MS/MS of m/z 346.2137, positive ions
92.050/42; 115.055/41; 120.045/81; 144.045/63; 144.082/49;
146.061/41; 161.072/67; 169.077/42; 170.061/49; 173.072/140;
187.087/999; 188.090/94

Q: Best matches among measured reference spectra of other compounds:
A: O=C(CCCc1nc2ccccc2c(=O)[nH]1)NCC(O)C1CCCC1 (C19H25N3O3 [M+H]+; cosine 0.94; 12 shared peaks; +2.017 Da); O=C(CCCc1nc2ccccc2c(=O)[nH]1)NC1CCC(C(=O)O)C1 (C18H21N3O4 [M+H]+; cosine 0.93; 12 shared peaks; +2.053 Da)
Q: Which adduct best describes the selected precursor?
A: [M+H]+
Q: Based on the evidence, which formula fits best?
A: C19H27N3O3
Q: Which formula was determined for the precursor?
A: C19H28N3O3+
Q: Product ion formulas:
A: 187.087 C11H11N2O+; 173.072 C10H9N2O+; 161.072 C9H9N2O+
Q: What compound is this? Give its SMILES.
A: CCC(C)C(C)(O)CNC(=O)CCCc1nc2ccccc2c(=O)[nH]1
Q: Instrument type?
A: Bruker timsTOF Pro 2
Q: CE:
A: 60 eV
